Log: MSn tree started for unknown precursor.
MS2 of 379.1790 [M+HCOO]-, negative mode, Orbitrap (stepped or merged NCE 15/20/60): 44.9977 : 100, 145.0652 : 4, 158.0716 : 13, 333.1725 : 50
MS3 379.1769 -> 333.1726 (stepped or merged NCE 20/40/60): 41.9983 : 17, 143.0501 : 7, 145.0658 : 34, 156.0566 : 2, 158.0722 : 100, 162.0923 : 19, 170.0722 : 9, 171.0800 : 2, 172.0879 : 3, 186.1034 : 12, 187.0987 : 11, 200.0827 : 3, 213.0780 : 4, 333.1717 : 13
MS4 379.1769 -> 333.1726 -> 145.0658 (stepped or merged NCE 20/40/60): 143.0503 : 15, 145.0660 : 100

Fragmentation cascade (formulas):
C21H23N4O3- -(CH2O2)-> C20H21N4O- -(C10H12N4)-> C10H9O-
FORMULA: C20H22N4O
SMILES: Cc1ccccc1CCC(=O)NCc1cncc(-c2ccnn2C)c1
